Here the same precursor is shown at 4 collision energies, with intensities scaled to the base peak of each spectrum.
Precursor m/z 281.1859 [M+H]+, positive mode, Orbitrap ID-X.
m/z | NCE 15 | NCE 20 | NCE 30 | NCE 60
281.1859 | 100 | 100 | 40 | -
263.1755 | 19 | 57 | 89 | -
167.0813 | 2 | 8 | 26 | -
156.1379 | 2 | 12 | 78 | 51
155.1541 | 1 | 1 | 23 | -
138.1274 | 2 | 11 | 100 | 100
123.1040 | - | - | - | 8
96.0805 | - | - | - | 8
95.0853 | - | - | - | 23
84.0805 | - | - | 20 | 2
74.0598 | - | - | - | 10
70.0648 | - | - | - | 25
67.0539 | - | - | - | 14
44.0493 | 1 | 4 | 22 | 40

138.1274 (C9H16N+) becomes the base peak at high energy, while 281.1859 (C15H25N2O3+) holds that role at low energy.
1. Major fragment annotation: 263.1755 C15H23N2O2+; 167.0813 C8H11N2O2+; 156.1379 C9H18NO+; 138.1274 C9H16N+; 95.0853 C7H11+; 84.0805 C5H10N+; 70.0648 C4H8N+; 67.0539 C5H7+
2. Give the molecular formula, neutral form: C15H24N2O3
3. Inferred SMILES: CC(C)(O)C1CCN(Cc2noc3c2COCC3)CC1
